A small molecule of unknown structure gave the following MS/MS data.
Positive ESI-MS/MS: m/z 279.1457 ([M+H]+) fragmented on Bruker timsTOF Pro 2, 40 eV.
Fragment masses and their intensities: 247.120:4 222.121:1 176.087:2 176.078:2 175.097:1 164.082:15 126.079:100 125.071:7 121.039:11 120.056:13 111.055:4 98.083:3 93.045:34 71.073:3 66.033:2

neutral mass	278.1379
precursor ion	C13H19N4O3+
fragments	247.120 C12H15N4O2+; 164.082 C8H10N3O+; 126.079 C6H10N2O+; 125.071 C6H9N2O+; 121.039 C6H5N2O+; 120.056 C6H6N3+; 111.055 C5H7N2O+; 93.045 C5H5N2+
neutral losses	CH4O (methanol) to 247.120
formula	C13H18N4O3
rdbe	7
groups	amide, lactam, methoxy, piperazine
smiles	COCCN1CCN(C(=O)c2cnc(C)cn2)CC1=O
